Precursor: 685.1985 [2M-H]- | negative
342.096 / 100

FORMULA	C16H16F3NO4
SMILES	O=C(O)C1CN(C(=O)C2(c3cccc(C(F)(F)F)c3)CC2)CCO1
INSTRUMENT	Bruker timsTOF Pro 2
COLLISION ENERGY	40 eV
CCS	246.9
